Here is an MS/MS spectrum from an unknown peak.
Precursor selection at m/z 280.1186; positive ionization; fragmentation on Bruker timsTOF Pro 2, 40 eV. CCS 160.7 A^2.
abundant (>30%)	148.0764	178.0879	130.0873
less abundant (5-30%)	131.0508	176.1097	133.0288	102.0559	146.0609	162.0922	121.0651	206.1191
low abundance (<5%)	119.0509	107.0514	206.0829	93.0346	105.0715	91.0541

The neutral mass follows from [M+H]+ as 280.1186 - 1.0073 = 279.1113 Da.
Taking C14H17NO5 from the 19 candidates at 10 ppm (+2.3 ppm error, RDBE 7).
Fragment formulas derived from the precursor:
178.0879 C10H12NO2+, loss of C4H6O3
176.1097 C11H14NO+, loss of C3H4O4
162.0922 C10H12NO+, loss of C4H6O4
148.0764 C9H10NO+, loss of C5H8O4
146.0609 C9H8NO+, loss of C5H10O4
133.0288 C8H5O2+, loss of C6H13NO3
131.0508 C9H7O+, loss of C5H11NO4
130.0873 C6H12NO2+, loss of C8H6O3
102.0559 C4H8NO2+, loss of C10H10O3
Structure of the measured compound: 4-(2-ethoxyacetyl)-2,3,4,5-tetrahydro-1,4-benzoxazepine-5-carboxylic acid, C14H17NO5, CCOCC(=O)N1CCOc2ccccc2C1C(=O)O.
